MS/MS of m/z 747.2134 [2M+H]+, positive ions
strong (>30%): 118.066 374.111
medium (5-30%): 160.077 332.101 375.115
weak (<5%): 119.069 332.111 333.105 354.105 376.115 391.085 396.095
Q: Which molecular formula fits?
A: C19H14F3N3O2
Q: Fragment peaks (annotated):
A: 374.111 C19H15F3N3O2+, 354.105 C19H14F2N3O2+, 332.101 C17H13F3N3O+
Q: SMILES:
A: CC(=O)N1c2ccccc2CC1c1nc(C(F)(F)c2ccc(F)cc2)no1
Q: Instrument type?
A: Bruker timsTOF Pro 2
Q: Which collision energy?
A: 20/40/60 eV combined
Q: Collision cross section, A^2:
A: 256.7
